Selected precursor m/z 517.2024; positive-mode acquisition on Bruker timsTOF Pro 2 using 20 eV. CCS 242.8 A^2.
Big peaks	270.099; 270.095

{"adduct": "[2M+Na]+", "formula": "C11H13N5O2"}
